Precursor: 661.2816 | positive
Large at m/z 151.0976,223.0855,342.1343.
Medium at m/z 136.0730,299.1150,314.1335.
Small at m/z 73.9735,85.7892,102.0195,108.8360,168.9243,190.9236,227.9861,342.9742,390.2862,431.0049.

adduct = [2M+Na]+
formula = C15H21N5OS
fragments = 136.0730 C6H11NNaO+
smiles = CC(C)CNC(=O)C(C)SCc1nnnn1-c1ccccc1
instrument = Bruker timsTOF Pro 2
collision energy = 60 eV
ccs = 260.4
